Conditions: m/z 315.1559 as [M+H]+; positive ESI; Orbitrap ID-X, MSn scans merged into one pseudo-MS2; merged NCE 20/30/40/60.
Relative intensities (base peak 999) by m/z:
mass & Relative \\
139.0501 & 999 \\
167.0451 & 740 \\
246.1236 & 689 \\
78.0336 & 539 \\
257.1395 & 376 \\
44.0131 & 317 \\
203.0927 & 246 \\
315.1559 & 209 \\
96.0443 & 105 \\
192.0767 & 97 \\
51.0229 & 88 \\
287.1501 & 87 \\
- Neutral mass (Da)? 314.1491
- Neutral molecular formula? C15H18N6O2
- Report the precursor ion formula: C15H19N6O2+
- Fragment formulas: 246.1236 C13H16N3O2+, 78.0336 C5H4N+, 44.0131 CH2NO+
- Proposed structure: NC(=O)c1ccc(C(=O)N2CCCC(Cn3ccnn3)C2)nc1
